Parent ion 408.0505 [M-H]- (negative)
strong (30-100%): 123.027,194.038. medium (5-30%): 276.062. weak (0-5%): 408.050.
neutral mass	409.0573
formula	C19H20ClNO3S2
groups	amide; sulfone; thioether; benzene ring; aryl chloride
name	1-(4-chlorobenzenesulfonyl)-N-{2-[(4-methylphenyl)sulfanyl]ethyl}cyclopropane-1-carboxamide
smiles	Cc1ccc(SCCNC(=O)C2(S(=O)(=O)c3ccc(Cl)cc3)CC2)cc1
instrument	Bruker timsTOF Pro 2
collision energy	20 eV
ccs	195.5
